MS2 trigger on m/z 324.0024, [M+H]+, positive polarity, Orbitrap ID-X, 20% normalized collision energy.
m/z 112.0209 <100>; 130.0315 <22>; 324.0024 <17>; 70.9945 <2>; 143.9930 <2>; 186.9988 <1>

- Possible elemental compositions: C11H3F6N3S (-0.2 ppm), C9F3N9S (+0.5 ppm), C13H10ClN3OS2 (-0.8 ppm), C8H10ClF4N3S2 (+3.2 ppm), C10H2FN5O7 (+4.0 ppm); 42 CHNOPSFCl formulas within 5 ppm
- What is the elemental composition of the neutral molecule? C13H10ClN3OS2
- Elemental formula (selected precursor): C13H11ClN3OS2+
- Functional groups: thioether, benzene ring, thiazole, aryl chloride
- Please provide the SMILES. Cc1nc(CSc2nnc(-c3ccc(Cl)cc3)o2)cs1
